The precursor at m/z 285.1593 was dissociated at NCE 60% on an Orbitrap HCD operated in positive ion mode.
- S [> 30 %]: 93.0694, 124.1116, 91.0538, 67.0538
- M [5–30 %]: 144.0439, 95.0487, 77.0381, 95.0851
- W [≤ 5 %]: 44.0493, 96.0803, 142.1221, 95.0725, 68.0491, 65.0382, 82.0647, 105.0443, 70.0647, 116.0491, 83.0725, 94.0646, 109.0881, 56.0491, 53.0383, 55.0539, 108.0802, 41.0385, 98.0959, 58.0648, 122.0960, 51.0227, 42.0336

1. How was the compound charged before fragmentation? [M+H]+
2. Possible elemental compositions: C7H18F2N8O2 (-0.2 ppm), C9H24N4O4S (+0.7 ppm), C12H21ClN6 (+1.4 ppm), C17H20N2O2 (-1.6 ppm), C10H20N8S (-4.0 ppm); 11 CHNOPSFCl formulas within 5 ppm
3. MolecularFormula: C17H20N2O2
4. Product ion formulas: 144.0439 C9H6NO+, 124.1116 C8H14N+, 93.0694 C7H9+, 91.0538 C7H7+, 67.0538 C5H7+
5. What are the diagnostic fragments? 77.0381 = phenyl
6. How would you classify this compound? Indolecarboxylic acids and derivatives
7. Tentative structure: CN1C2CCC1CC(OC(=O)c1c[nH]c3ccccc13)C2
8. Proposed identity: tropisetron
